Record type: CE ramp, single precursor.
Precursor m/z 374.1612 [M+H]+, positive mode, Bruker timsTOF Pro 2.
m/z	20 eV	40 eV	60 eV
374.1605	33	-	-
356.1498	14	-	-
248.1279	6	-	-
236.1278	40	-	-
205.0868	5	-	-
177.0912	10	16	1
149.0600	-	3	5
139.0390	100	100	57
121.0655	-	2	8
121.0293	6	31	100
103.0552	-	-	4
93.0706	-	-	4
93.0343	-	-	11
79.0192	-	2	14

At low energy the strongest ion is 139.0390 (C7H7O3+), but at high energy 121.0293 (C7H5O2+) outgrows it.
FRAGMENTS	356.1498 C20H22NO5+; 236.1278 C13H18NO3+; 177.0912 C11H13O2+; 139.0390 C7H7O3+; 121.0293 C7H5O2+; 93.0343 C6H5O+; 79.0192 C5H3O+
FORMULA	C20H23NO6
SMILES	CCOc1ccc2c(c1)CC(C(=O)N(C)Cc1cc(C(=O)O)c(C)o1)CO2
